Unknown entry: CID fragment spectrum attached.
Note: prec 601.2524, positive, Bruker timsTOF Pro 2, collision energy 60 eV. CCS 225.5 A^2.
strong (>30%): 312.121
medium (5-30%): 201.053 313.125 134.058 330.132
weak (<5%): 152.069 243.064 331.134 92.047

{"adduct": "[2M+Na]+", "formula": "C16H19NO4", "smiles": "O=C(O)CC1CCCN1C(=O)Cc1ccc2c(c1)CCO2"}
